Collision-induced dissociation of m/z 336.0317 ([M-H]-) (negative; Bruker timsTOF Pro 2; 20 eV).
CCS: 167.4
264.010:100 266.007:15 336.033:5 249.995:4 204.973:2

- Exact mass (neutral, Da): 337.0387
- Possible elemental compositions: C12H16ClNO6S (+0.9 ppm), C7H11ClF3N5O5 (-3.3 ppm), C16H7F4NO3 (+8.2 ppm); 106 CHNOPSFCl formulas within 10 ppm
- Predicted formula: C12H16ClNO6S
- Neutral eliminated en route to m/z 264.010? C3H4O2
- Output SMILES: COc1cc(OC)c(S(=O)(=O)N(C)CCC(=O)O)cc1Cl
